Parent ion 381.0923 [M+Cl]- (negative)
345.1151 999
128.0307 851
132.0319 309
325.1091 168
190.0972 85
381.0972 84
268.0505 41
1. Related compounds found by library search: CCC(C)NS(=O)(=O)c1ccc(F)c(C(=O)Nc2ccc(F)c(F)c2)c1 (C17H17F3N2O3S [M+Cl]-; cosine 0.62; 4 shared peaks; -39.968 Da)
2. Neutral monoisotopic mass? 346.1241
3. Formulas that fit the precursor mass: C12H25ClFN2O4P (+1.3 ppm), C19H22O4S (-2.8 ppm), C17H16F2N4O2 (-3.6 ppm), C11H24ClFN4O3S (-3.7 ppm); 43 CHNOPSFCl formulas within 5 ppm
4. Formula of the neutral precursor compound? C17H16F2N4O2
5. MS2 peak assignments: 345.1151 C17H15F2N4O2-, 132.0319 C7H4N2O-, 128.0307 C6H4F2N-
6. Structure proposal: CN(C)Cc1noc2ccc(NC(=O)Nc3c(F)cccc3F)cc12
7. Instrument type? Orbitrap ID-X
8. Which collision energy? 15% (normalized)
